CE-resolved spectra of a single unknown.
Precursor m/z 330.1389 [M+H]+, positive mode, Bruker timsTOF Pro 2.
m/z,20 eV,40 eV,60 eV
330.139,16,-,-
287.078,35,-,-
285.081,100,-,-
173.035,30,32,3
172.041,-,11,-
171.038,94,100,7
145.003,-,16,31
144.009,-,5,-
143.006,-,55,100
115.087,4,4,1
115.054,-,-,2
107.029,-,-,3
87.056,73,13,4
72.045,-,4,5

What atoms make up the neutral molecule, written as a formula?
C15H21ClFN3O2
2D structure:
CN(C)C(=O)NCCNC(=O)C(C)(C)c1ccc(Cl)cc1F
